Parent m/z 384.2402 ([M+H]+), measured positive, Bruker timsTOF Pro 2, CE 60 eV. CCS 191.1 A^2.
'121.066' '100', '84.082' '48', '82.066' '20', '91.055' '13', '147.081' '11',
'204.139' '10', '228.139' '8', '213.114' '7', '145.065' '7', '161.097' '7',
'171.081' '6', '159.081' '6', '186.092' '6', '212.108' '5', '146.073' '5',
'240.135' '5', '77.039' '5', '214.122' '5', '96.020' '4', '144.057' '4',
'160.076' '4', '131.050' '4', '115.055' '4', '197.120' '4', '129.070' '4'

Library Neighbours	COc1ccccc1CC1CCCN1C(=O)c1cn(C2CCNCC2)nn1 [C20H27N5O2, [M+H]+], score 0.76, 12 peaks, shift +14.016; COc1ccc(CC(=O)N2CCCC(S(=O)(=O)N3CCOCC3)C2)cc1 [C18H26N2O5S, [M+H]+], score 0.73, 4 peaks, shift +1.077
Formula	C21H29N5O2
Smiles	COc1ccc(CC2CCCCN2C(=O)c2cn(C3CCNCC3)nn2)cc1
